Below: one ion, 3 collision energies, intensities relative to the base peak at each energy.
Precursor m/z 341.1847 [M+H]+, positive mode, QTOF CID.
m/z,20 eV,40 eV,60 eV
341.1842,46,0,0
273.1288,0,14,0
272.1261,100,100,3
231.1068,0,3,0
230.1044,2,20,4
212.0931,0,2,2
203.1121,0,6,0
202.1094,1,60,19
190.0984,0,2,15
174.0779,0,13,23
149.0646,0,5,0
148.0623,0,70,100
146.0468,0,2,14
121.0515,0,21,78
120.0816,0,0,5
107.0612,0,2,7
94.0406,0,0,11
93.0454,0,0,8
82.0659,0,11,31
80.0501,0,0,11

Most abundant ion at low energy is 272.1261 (C12H14N7O+); at high energy it is 148.0623 (C6H6N5+).
{"fragments": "272.1261 C12H14N7O+; 202.1094 C10H12N5+; 190.0984 C10H12N3O+; 174.0779 C8H8N5+; 148.0623 C6H6N5+; 146.0468 C6H4N5+; 121.0515 C5H5N4+; 94.0406 C4H4N3+", "formula": "C16H20N8O", "smiles": "NC1(c2noc(C3CCN(c4ccc5nncn5n4)CC3)n2)CCC1", "name": "1-[5-(1-{[1,2,4]triazolo[4,3-b]pyridazin-6-yl}piperidin-4-yl)-1,2,4-oxadiazol-3-yl]cyclobutan-1-amine"}
